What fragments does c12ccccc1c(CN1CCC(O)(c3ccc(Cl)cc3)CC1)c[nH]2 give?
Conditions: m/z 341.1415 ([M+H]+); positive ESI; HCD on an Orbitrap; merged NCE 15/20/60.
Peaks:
42.0338 / 13
56.0494 / 16
125.0153 / 3
130.0651 / 100
194.0734 / 77
212.0841 / 67
